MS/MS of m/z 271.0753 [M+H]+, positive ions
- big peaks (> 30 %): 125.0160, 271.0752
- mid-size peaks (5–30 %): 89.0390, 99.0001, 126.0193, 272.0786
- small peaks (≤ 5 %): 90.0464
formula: C14H11ClN4
precursor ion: C14H12ClN4+
smiles: Clc1cccc(CNc2ccc3nccnc3n2)c1
instrument: Bruker timsTOF Pro 2
collision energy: 20/40/60 eV combined
ccs: 159.0
